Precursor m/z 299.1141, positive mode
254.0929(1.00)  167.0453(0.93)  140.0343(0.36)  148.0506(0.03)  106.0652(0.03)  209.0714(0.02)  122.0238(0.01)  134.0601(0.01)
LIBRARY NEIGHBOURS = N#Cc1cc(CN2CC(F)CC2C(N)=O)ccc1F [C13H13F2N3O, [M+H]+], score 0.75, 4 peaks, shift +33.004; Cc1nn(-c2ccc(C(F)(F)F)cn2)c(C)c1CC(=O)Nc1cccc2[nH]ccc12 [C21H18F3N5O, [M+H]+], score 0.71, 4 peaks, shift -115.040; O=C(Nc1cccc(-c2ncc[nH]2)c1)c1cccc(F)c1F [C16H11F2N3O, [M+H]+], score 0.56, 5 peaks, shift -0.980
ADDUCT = [M+H]+
FORMULA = C15H14N4O3
PRECURSOR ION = C15H15N4O3+
FRAGMENTS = 254.0929 C14H12N3O2+; 148.0506 C7H6N3O+
GROUPS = amide, benzene ring, pyridine
SMILES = c1(C(N)=O)cccc(C(=O)NC(C(N)=O)c2ccccc2)n1
INSTRUMENT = Orbitrap ID-X
COLLISION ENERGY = 30% (normalized)
